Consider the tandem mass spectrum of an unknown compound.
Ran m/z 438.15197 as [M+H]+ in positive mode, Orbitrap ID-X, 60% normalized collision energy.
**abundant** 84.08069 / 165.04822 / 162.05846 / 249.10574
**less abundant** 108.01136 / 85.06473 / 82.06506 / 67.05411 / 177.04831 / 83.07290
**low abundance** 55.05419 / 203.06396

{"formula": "C20H27N3O4S2", "smiles": "O=S(C)(=O)N1CCC(C(=O)N(CC2CCCO2)c2nc3c(C)cccc3s2)CC1"}
